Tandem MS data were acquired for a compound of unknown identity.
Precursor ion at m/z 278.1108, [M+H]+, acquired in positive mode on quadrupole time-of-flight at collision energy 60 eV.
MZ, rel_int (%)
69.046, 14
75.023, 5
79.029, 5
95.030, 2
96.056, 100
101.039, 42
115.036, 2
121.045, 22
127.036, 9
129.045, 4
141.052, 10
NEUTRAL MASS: 277.1027
PRECURSOR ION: C14H14F2N3O+
FORMULA: C14H13F2N3O
NAME: 3-(2,4-difluorophenyl)-N-(pyrazin-2-yl)butanamide
SMILES: CC(CC(=O)Nc1cnccn1)c1ccc(F)cc1F
